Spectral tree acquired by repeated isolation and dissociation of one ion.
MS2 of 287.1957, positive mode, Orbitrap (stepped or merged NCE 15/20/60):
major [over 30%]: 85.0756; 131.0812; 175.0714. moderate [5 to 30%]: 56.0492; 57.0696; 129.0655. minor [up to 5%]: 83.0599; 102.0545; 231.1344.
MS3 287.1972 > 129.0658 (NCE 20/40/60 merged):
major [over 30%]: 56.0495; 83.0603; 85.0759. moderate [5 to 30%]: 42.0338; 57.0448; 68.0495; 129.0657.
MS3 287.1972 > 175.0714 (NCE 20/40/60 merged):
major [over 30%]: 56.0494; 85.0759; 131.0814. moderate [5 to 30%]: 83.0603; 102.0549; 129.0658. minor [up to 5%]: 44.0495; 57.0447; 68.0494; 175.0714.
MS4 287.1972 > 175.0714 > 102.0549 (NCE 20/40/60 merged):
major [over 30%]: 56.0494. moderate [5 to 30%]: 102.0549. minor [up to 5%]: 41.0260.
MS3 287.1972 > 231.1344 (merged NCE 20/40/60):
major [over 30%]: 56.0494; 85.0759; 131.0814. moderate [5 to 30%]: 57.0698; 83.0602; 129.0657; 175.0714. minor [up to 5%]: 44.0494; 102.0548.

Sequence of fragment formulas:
C14H27N2O4+ -(C9H18O2)-> C5H9N2O2+
C14H27N2O4+ -(C8H16)-> C6H11N2O4+ -(C2H3NO2)-> C4H8NO2+
C14H27N2O4+ -(C4H8)-> C10H19N2O4+
1. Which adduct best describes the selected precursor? [M+H]+
2. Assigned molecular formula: C14H26N2O4
3. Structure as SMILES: CC(C)(C)OC(=O)C1CN(C(=O)OC(C)(C)C)CCN1
